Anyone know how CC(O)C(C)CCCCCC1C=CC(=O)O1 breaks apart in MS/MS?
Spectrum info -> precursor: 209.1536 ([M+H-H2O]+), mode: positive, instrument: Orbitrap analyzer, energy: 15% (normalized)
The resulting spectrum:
69.070 27 C5H9+
79.054 10 C6H7+
81.070 18 C6H9+
83.086 19 C6H11+
93.070 24 C7H9+
95.086 16 C7H11+
107.086 35 C8H11+
109.101 13 C8H13+
121.101 19 C9H13+
123.117 38 C9H15+
125.060 14 C7H9O2+
135.081 16 C9H11O+
139.076 18 C8H11O2+
149.096 11 C10H13O+
149.133 49 C11H17+
153.091 12 C9H13O2+
163.148 85 C12H19+
173.133 26 C13H17+
191.143 100 C13H19O+
209.154 43 C13H21O2+
